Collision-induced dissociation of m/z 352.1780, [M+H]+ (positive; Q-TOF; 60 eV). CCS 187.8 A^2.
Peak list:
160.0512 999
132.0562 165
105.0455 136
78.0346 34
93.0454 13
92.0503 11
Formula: C19H21N5O2
Smiles: Cc1ccn2ncc(C(=O)N3CCC(Oc4ncccc4C)CC3)c2n1
